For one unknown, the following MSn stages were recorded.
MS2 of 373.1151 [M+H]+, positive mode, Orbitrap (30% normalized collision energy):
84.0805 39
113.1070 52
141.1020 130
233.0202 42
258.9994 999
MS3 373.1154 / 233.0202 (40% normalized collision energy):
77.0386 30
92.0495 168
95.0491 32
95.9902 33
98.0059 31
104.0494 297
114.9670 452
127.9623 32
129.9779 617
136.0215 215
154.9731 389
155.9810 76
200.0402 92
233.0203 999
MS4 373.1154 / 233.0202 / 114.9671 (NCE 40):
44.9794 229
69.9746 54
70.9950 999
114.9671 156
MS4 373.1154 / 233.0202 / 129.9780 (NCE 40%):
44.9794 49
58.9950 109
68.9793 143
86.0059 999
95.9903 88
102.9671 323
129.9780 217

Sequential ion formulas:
C18H21N4OS2+, minus C7H12N2O gives C11H9N2S2+
Question: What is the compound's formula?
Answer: C18H20N4OS2
Question: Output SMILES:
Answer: CNC1CCCN(C(=O)c2cc3sc(Nc4ccccc4)nc3s2)C1
